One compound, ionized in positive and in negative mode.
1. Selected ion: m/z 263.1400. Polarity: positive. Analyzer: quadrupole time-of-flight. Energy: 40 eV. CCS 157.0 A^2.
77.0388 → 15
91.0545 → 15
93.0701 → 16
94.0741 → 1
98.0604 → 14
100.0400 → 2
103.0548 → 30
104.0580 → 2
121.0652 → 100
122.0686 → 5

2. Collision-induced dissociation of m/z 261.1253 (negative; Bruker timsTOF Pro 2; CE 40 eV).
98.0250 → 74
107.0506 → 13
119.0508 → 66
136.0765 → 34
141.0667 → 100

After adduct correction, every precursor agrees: 262.1327 from 263.1400 as [M+H]+, 262.1326 from 261.1253 as [M-H]-.
formula: C14H18N2O3
fragments: from the [M-H]- precursor, 141.0667 C6H9N2O2-; 136.0765 C8H10NO-; 119.0508 C8H7O-; 107.0506 C7H7O-; 98.0250 C4H4NO2-
smiles: CN1CC(C(=O)NCCc2ccccc2O)CC1=O
